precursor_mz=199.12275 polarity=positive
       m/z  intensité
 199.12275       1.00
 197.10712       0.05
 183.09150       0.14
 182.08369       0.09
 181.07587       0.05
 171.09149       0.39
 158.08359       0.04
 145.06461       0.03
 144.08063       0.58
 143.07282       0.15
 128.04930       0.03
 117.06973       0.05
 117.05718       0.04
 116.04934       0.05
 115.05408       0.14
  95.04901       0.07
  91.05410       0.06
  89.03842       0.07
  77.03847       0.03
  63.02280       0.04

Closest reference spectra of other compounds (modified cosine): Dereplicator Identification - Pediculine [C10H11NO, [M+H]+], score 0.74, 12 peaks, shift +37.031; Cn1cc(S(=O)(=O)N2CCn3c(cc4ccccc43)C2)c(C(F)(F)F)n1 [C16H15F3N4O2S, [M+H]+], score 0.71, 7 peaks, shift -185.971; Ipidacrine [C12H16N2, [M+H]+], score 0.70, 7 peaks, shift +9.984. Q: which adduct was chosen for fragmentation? [M+H]+. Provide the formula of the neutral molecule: C13H14N2. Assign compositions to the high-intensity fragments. 183.09150 C12H11N2+, 182.08369 C12H10N2+, 171.09149 C11H11N2+, 158.08359 C10H10N2+, 143.07282 C10H9N+. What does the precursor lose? C2H4 (ethylene) to 171.09149. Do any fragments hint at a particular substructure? 77.03847 = phenyl. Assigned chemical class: Benzoquinolines. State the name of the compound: Tacrine. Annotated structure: Nc1c2c(nc3ccccc13)CCCC2. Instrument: Orbitrap ID-X, MSn scans merged into one pseudo-MS2. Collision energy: NCE 20/40/60/75 merged.
